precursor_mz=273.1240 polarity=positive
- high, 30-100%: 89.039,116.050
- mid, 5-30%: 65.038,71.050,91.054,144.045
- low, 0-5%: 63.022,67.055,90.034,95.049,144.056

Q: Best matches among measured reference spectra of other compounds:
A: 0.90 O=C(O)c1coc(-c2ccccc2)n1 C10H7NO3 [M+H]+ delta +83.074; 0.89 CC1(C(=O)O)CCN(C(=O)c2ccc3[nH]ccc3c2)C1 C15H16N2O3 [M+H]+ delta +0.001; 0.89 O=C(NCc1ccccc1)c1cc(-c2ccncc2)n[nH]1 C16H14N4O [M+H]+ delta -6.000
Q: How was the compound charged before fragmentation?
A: [M+H]+
Q: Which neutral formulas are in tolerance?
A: C15H16N2O3 (+2.3 ppm), C9H17N6O2P (+6.1 ppm), C7H21ClN6OS (-6.9 ppm); 27 CHNOPSFCl formulas within 10 ppm
Q: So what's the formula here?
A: C15H16N2O3
Q: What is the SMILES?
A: C1CC1C(CC(=O)O)NC(=O)c1ccc(CC#N)cc1
Q: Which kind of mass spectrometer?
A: Bruker timsTOF Pro 2
Q: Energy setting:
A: 60 eV
Q: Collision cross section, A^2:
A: 168.1
